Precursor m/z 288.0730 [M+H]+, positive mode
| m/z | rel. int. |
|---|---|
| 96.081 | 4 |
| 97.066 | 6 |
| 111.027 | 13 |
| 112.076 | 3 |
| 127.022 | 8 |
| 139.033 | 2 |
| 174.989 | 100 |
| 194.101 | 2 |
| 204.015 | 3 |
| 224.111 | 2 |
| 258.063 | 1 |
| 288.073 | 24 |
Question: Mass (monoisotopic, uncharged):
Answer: 287.0650
Question: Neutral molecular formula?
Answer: C12H17NO3S2
Question: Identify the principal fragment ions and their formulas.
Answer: 174.989 C6H7O2S2+, 112.076 C6H10NO+, 111.027 C6H7S+, 97.066 C6H9O+, 96.081 C6H10N+
Question: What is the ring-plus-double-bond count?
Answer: 5
Question: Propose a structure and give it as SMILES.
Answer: Cc1cc(S(=O)(=O)N2CC3(CCOC3)C2)c(C)s1
Question: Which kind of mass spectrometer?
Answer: Bruker timsTOF Pro 2
Question: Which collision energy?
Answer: 20 eV
Question: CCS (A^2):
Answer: 163.1
